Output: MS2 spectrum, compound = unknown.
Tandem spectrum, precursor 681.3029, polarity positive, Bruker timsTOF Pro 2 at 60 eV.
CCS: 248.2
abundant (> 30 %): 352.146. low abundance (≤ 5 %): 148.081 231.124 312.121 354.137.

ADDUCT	[2M+Na]+
FORMULA	C18H23N3OS
GROUPS	amide; pyridine; piperidine; thiazole
SMILES	Cc1csc(C2CCCCN2C(=O)CCCc2ccccn2)n1
